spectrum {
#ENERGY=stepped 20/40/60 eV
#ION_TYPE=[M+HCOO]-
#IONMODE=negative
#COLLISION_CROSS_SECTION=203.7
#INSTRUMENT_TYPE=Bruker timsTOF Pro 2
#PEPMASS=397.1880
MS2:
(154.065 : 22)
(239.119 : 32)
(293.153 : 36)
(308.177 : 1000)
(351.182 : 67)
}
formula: C20H24N4O2
fragments: 351.182 C20H23N4O2-, 308.177 C19H22N3O-, 239.119 C15H15N2O-
smiles: CC(NC(=O)C1CCCN(C(N)=O)C1)c1ccc(-c2cccnc2)cc1
